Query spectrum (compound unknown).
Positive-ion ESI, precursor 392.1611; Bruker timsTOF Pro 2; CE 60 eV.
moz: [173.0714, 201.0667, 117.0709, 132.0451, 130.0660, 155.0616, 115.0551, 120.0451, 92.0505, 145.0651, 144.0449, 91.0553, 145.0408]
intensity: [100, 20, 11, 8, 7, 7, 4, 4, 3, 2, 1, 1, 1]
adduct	[M+H]+
neutral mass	391.1532
precursor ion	C22H22N3O4+
formula	C22H21N3O4
smiles	O=C(CCc1nc2ccccc2c(=O)[nH]1)N1CCCC1c1ccc2c(c1)OCO2
